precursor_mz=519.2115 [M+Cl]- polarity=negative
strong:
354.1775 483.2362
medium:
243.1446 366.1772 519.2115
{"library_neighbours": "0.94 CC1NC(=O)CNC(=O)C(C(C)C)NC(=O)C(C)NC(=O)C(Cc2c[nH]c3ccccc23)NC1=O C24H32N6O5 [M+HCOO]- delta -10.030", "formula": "C24H32N6O5", "np_class": "Amino acids and Peptides > Oligopeptides", "smiles": "CC1NC(=O)C(Cc2c[nH]c3ccccc23)NC(=O)C(C)NC(=O)C(C(C)C)NC(=O)CNC1=O", "name": "Segetalin b", "main_family": "Caryophyllaceae", "instrument": "Orbitrap ID-X", "collision_energy": "30% (normalized)"}
